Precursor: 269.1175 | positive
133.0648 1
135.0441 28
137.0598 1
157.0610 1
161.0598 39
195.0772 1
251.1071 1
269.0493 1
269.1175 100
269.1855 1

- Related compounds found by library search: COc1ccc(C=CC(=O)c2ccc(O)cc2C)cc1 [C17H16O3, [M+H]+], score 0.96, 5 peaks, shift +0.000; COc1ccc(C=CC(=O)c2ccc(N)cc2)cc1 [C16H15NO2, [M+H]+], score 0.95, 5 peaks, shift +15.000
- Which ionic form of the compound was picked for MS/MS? [M+H]+
- Elemental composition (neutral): C17H16O3
- Assign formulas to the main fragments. 161.0598 C10H9O2+; 135.0441 C8H7O2+
- Are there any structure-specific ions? 135.0441 = methylenedioxybenzyl or methoxybenzoyl
- Class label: Phenylpropanoids and polyketides > Linear 1,3-diarylpropanoids > Chalcones and dihydrochalcones
- Resolved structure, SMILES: COc1ccc(C=CC(=O)c2ccc(OC)cc2)cc1
- Molecule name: 4,4'-Dimethoxychalcone
- Instrument: Orbitrap ID-X
- Collision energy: 20% (normalized)
